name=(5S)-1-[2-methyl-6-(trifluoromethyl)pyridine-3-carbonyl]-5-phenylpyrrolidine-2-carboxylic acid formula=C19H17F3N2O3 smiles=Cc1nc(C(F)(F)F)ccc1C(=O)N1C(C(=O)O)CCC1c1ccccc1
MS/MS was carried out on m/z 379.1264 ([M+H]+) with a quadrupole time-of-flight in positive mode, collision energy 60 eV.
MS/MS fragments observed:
91.042 7
91.054 12
92.050 5
101.020 10
113.020 8
115.036 15
115.054 6
117.070 7
120.024 6
128.062 6
129.070 23
140.031 68
142.047 35
144.081 15
160.037 100
161.045 59
168.026 46
170.042 40
188.032 44
190.048 36
CCS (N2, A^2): 178.3
